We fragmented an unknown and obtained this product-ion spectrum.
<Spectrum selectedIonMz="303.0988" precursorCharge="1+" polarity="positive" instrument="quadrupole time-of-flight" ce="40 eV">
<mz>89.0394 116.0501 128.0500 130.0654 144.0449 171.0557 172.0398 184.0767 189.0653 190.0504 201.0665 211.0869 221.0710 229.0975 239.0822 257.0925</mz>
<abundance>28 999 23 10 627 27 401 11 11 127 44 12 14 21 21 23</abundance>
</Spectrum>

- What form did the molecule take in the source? [M+H]+
- Proposed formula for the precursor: C15H15N2O5+
- Assign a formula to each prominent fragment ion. 201.0665 C11H9N2O2+, 172.0398 C10H6NO2+, 144.0449 C9H6NO+, 116.0501 C8H6N+
- Which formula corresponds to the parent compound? C15H14N2O5
- Please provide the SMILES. O=C(NC1CCOC1C(=O)O)c1cc(O)nc2ccccc12
